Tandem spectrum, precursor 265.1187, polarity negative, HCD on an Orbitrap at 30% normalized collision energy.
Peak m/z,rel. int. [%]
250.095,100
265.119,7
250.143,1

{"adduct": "[M-H]-", "candidate_formulas": "C8H19ClN6O2 (+0.7 ppm), C14H19FN2S (+2.5 ppm), C13H18N2O4 (-2.6 ppm), C13H21ClF2O (+4.0 ppm); 8 CHNOPSFCl formulas within 5 ppm", "formula": "C13H18N2O4", "fragments": "250.095 C12H14N2O4-", "smiles": "c1cc(O)c(C(=O)NCC2CNCCO2)cc1OC", "name": "2-hydroxy-5-methoxy-N-[(morpholin-2-yl)methyl]benzamide"}
